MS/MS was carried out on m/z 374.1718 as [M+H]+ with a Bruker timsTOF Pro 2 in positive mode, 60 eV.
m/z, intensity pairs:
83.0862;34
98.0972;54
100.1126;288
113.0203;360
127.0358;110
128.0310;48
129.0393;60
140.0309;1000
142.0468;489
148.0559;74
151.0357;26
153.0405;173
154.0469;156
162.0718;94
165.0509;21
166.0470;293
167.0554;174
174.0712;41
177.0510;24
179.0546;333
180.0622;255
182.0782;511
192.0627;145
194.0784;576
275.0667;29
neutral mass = 373.1636
precursor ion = C17H26F2N3O2S+
fragments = 194.0784 C11H10F2N+; 182.0782 C10H10F2N+; 142.0468 C7H6F2N+; 140.0309 C7H4F2N+; 113.0203 C6H3F2+
formula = C17H25F2N3O2S
rdbe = 6
groups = aniline nitrogen; sulfonamide; benzene ring; piperidine; pyrrolidine; aryl fluoride
smiles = C1CCC(C)CN1S(=O)(=O)NCC1CCN(c2ccc(F)c(F)c2)C1
name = N-{[1-(3,4-difluorophenyl)pyrrolidin-3-yl]methyl}-3-methylpiperidine-1-sulfonamide
